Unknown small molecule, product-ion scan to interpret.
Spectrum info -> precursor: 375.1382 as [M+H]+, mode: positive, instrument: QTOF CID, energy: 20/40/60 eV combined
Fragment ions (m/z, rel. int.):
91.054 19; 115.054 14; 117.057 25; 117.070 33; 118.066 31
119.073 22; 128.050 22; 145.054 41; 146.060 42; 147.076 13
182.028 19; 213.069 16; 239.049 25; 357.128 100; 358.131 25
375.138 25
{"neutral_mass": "374.1300", "precursor_ion": "C19H23N2O4S+", "fragments": "357.128 C19H21N2O3S+; 146.060 C9H8NO+; 145.054 C9H7NO+; 118.066 C8H8N+; 117.070 C9H9+", "neutral_losses": "H2O (water) to 357.128", "diagnostic_ions": "91.054 = benzyl/tropylium", "formula": "C19H22N2O4S", "rdbe": "10", "groups": "amide; alcohol; sulfonamide; benzene ring", "smiles": "CNS(=O)(=O)c1ccc2c(c1)CCN2C(=O)CC(O)Cc1ccccc1"}
